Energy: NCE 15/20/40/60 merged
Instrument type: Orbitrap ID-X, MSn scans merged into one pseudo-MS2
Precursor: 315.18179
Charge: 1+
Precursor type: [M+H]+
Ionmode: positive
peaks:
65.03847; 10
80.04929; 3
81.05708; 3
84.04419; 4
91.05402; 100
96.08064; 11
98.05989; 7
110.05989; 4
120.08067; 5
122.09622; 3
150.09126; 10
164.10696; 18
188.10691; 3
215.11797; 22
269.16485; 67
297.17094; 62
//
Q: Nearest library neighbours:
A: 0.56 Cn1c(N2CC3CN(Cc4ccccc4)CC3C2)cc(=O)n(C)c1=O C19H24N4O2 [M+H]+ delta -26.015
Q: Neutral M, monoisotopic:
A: 314.1743
Q: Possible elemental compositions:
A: C17H22N4O2 (+0.8 ppm), C13H27FO7 (+1.4 ppm), C9H26N6O4S (+2.8 ppm); 14 CHNOPSFCl formulas within 5 ppm
Q: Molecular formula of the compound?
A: C17H22N4O2
Q: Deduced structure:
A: CC(C)(O)c1cn(CC2CC(=O)N(Cc3ccccc3)C2)nn1
Q: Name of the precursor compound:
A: 1-benzyl-4-{[4-(2-hydroxypropan-2-yl)-1H-1,2,3-triazol-1-yl]methyl}pyrrolidin-2-one
